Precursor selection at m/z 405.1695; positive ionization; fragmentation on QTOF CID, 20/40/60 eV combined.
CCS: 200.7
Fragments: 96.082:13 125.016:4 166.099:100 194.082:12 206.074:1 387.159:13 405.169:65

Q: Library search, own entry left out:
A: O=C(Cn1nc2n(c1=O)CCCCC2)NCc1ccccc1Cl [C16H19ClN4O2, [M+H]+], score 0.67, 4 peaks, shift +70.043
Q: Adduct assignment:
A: [M+H]+
Q: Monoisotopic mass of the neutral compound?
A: 404.1615
Q: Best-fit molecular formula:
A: C20H25ClN4O3
Q: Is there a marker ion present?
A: 125.016 = chlorobenzyl
Q: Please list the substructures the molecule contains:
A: amide; alcohol; benzene ring; pyrrolidine; aryl chloride
Q: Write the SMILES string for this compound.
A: c1cc(CC2(O)CCN(C(=O)Cn3nc4n(c3=O)CCCCC4)C2)ccc1Cl
